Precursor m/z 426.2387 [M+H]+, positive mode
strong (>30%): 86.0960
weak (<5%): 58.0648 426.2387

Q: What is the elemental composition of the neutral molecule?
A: C24H31N3O4
Q: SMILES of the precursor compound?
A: CCN(CC)CC(=O)N1N=C(c2ccc(OC)cc2)CC1c1cccc(OC)c1OC
Q: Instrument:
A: Orbitrap ID-X
Q: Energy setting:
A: 30% (normalized)
